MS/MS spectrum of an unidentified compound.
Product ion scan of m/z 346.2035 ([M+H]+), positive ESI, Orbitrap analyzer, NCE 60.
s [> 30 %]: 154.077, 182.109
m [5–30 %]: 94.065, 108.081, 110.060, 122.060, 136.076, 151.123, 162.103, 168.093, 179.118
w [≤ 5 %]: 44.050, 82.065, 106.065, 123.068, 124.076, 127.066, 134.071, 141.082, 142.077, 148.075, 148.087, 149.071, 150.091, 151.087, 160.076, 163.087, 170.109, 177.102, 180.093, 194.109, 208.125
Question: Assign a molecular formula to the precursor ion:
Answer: C18H25FN5O+
Question: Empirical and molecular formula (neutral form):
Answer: C18H24FN5O
Question: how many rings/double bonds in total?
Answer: 9
Question: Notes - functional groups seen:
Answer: tertiary amine; aniline nitrogen; pyridine; pyrimidine; aryl fluoride
Question: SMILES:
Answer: c1(CC)ncnc(N2CCCN(Cc3ccn(C)c(=O)c3)CC2)c1F
Question: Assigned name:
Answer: 4-{[4-(6-ethyl-5-fluoropyrimidin-4-yl)-1,4-diazepan-1-yl]methyl}-1-methyl-1,2-dihydropyridin-2-one
